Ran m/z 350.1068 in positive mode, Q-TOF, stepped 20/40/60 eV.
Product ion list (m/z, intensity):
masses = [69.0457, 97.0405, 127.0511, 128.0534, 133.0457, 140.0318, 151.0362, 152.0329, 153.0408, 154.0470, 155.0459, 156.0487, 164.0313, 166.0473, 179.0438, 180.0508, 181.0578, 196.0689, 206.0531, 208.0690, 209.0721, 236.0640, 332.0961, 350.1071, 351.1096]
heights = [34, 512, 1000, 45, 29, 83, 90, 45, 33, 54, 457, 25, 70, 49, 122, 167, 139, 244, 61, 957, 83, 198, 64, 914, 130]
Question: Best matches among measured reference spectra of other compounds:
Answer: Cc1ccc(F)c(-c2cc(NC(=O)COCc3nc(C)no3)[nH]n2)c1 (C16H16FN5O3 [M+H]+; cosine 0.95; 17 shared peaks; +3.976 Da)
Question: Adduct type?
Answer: [M+H]+
Question: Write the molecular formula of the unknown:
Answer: C15H13F2N5O3
Question: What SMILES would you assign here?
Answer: Cc1noc(COCC(=O)Nc2cc(-c3cccc(F)c3F)n[nH]2)n1
